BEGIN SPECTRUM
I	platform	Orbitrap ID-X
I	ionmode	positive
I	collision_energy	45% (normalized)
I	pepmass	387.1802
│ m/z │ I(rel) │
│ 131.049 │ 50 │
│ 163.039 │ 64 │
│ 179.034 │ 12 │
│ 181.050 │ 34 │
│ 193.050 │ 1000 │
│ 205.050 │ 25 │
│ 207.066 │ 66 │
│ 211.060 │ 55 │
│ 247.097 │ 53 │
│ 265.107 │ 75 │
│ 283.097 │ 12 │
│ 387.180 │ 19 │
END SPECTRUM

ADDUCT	[M+H]+
FORMULA	C22H26O6
SMILES	OC(C)(C)C(O)Cc1c(OC)cc(OC)c2c1OC(c1ccccc1)CC2=O
